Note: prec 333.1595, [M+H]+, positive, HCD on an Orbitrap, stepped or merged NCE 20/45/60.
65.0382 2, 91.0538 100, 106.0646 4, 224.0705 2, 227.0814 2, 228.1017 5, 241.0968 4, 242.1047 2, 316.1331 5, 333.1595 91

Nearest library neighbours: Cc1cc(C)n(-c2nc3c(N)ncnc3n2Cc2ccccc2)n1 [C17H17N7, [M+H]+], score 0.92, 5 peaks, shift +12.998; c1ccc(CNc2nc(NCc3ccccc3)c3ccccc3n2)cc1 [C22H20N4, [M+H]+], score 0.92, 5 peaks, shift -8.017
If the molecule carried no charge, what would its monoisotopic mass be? 332.1525
So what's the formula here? C21H20N2O2
Inferred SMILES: c12cccc3c(O)c(C(C)=NCc4ccccc4)c(=O)n(c13)CCC2
